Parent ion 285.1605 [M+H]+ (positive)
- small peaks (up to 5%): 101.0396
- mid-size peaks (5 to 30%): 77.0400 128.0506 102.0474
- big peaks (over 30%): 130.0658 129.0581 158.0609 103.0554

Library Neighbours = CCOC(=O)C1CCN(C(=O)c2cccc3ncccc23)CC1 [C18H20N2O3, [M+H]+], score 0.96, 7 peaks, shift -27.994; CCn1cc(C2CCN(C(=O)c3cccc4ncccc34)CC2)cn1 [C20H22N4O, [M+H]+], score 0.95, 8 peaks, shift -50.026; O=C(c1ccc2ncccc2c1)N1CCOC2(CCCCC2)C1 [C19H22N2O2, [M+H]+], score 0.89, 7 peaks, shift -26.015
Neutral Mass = 284.1525
Formula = C17H20N2O2
Diagnostic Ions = 77.0400 = phenyl
Smiles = CC1CC(CO)CCN1C(=O)c1cccc2ncccc12
Instrument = Bruker timsTOF Pro 2
Collision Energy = 60 eV
Ccs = 171.3
